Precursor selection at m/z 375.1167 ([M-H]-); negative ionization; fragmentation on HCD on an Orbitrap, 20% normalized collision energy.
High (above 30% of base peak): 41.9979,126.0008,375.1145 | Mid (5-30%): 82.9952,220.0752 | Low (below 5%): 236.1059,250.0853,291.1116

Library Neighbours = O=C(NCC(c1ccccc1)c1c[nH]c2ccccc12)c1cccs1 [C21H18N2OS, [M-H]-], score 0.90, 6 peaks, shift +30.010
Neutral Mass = 376.1245
Formula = C22H20N2O2S
Smiles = s1cccc1C(=O)NCC(c1ccc(OC)cc1)c1c[nH]c2ccccc12
